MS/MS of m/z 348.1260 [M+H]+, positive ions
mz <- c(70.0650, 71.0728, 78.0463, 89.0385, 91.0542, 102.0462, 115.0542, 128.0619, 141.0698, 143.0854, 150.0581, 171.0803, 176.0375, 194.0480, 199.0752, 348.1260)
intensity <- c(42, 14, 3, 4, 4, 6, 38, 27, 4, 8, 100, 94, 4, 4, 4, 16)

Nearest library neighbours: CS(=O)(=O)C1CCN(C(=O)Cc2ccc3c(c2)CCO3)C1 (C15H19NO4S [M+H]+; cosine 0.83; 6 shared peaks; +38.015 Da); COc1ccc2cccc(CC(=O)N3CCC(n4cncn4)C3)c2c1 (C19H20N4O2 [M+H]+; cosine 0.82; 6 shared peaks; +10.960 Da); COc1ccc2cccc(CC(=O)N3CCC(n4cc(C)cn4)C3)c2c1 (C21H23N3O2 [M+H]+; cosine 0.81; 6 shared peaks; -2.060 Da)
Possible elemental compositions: C18H21NO4S (-1.2 ppm), C12H22N5O3PS (+1.8 ppm), C8H17ClF3N9O (-2.7 ppm), C17H19FN3O2P (-3.4 ppm); 37 CHNOPSFCl formulas within 5 ppm
So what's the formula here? C18H21NO4S
Determine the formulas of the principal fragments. 171.0803 C12H11O+, 150.0581 C5H12NO2S+, 143.0854 C11H11+, 128.0619 C10H8+, 115.0542 C9H7+, 102.0462 C8H6+, 71.0728 C4H9N+, 70.0650 C4H8N+
Are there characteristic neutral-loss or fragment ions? 91.0542 = benzyl/tropylium; 70.0650 = pyrrolinium (proline/pyrrolidine immonium)
Count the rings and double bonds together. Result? 9
What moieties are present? amide; sulfone; benzene ring; pyrrolidine; furan
In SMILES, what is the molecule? CS(=O)(=O)C1CCN(C(=O)Cc2coc3cc4c(cc23)CCC4)C1
Which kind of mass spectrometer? Orbitrap ID-X, MSn scans merged into one pseudo-MS2
CE: NCE 20/30/40/60 merged
